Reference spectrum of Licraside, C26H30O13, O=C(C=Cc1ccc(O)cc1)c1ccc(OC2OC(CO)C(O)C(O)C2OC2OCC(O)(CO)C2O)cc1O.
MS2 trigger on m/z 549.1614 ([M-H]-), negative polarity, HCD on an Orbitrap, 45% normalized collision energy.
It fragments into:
<pre>
109.0289;2.6
119.0496;10.6
135.0080;12.7
153.0186;12.6
255.0653;100.0
</pre>
